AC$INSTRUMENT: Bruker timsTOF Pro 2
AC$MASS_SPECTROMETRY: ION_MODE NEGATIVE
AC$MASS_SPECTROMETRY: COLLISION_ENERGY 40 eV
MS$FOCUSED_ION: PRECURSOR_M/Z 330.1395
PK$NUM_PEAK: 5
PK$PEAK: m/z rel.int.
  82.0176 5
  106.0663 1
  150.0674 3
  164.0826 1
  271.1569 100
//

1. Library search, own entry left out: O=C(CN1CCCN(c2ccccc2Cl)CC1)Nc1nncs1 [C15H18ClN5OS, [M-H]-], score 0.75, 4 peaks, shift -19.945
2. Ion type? [M-H]-
3. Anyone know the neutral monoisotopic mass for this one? 331.1467
4. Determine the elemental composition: C16H21N5OS
5. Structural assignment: CN(CC1CCCN1CC(=O)Nc1nncs1)c1ccccc1
